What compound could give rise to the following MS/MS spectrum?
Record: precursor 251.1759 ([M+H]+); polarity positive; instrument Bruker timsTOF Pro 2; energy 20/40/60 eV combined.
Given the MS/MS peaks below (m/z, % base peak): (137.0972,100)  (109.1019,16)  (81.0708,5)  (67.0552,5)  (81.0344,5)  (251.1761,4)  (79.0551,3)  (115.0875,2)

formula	C14H22N2O2
smiles	CN(C(=O)C1=CCC(C)(C)CC1)C1CCNC1=O
